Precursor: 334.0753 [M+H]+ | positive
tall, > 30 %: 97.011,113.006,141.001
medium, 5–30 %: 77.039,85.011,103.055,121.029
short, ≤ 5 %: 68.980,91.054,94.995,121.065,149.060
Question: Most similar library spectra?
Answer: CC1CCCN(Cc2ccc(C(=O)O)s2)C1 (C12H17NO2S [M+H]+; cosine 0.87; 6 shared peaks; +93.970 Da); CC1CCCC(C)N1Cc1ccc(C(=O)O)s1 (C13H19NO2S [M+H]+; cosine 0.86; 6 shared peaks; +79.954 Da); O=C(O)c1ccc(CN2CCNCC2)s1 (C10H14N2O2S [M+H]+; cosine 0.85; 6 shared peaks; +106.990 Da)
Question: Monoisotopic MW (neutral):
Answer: 333.0671
Question: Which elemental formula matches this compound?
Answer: C16H15NO5S
Question: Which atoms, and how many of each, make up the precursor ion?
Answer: C16H16NO5S+
Question: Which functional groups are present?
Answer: carboxylic acid; amide; benzene ring; thiophene
Question: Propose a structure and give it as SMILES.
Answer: CC1Oc2ccccc2OC1C(=O)NCc1ccc(C(=O)O)s1
Question: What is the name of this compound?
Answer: 5-{[(3-methyl-2,3-dihydro-1,4-benzodioxin-2-yl)formamido]methyl}thiophene-2-carboxylic acid
Question: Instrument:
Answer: Bruker timsTOF Pro 2
Question: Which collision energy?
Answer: 60 eV
Question: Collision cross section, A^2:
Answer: 177.5
